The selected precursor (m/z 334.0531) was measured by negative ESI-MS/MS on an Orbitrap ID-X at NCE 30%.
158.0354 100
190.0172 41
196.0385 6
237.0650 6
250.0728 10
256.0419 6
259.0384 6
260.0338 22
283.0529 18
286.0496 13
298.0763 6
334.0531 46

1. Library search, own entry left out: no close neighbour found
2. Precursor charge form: [M-H]-
3. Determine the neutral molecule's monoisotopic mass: 335.0608
4. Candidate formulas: C13H14N5O2PS (-0.6 ppm), C14H14ClN5OS (-1.1 ppm), C19H10FNO4 (+3.0 ppm); 46 CHNOPSFCl formulas within 5 ppm
5. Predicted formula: C14H14ClN5OS
6. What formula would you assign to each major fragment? 298.0763 C14H12N5OS-, 286.0496 C13H9ClN5O-, 283.0529 C13H9N5OS-, 260.0338 C11H7ClN5O-, 259.0384 C12H8ClN4O-, 250.0728 C13H8N5O-, 237.0650 C12H7N5O-
7. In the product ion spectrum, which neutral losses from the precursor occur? ClH (hydrogen chloride) to 298.0763; CH4S (methanethiol) to 286.0496
8. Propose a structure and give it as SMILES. CSCCNc1cnn(-c2nc3ccccc3[nH]2)c(=O)c1Cl
